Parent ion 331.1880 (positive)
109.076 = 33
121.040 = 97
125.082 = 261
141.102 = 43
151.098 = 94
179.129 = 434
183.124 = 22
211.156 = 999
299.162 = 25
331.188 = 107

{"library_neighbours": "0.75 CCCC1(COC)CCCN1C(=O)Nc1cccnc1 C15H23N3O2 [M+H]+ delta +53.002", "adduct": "[M+H]+", "neutral_mass": "330.1804", "formula": "C16H22N6O2", "groups": "amide, methoxy, pyridine, piperidine", "smiles": "CCn1c(C(=O)Nc2ccccn2)nnc1N1CCC(OC)CC1", "instrument": "Orbitrap ID-X", "collision_energy": "NCE 30%"}
